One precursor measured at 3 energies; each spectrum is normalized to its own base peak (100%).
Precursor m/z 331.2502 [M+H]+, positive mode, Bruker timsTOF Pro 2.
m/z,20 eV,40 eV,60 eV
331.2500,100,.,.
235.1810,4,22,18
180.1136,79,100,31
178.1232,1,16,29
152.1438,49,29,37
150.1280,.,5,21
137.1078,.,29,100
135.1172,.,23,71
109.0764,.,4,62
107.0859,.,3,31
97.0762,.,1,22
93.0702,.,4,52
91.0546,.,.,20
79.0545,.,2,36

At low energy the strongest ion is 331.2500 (C19H31N4O+), but at high energy 137.1078 (C8H13N2+) outgrows it.
Fragments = 235.1810 C14H23N2O+; 180.1136 C9H14N3O+; 178.1232 C11H16NO+; 152.1438 C10H18N+; 150.1280 C10H16N+; 137.1078 C8H13N2+; 135.1172 C10H15+; 109.0764 C6H9N2+
Formula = C19H30N4O
Smiles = Cc1cc(C)n(CCCNC(=O)N2CC3CC4CC(C3)CC2C4)n1
Name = N-[3-(3,5-dimethyl-1H-pyrazol-1-yl)propyl]-4-azatricyclo[4.3.1.1,3,8]undecane-4-carboxamide
